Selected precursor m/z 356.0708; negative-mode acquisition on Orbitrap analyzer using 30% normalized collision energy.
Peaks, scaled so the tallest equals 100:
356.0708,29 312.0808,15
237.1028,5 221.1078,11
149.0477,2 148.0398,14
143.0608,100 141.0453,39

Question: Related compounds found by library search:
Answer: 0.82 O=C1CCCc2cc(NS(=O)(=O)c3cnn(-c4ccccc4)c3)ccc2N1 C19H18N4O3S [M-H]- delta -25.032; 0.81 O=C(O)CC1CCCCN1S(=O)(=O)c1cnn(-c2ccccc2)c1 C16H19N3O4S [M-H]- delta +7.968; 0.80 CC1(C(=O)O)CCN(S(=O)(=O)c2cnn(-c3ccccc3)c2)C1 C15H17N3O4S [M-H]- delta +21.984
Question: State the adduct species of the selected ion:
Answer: [M-H]-
Question: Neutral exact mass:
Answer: 357.0783
Question: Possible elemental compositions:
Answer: C15H17F2N3OS2 (-0.1 ppm), C17H15N3O4S (-0.7 ppm), C18H16NO5P (+4.1 ppm), C9H15Cl2F2N9 (-4.1 ppm); 59 CHNOPSFCl formulas within 5 ppm
Question: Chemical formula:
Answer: C17H15N3O4S
Question: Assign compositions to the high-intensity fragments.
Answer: 312.0808 C16H14N3O2S-; 148.0398 C8H6NO2-; 143.0608 C9H7N2-; 141.0453 C9H5N2-
Question: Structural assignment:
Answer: Cc1cc(NS(=O)(=O)c2cnn(-c3ccccc3)c2)cc(C(=O)O)c1
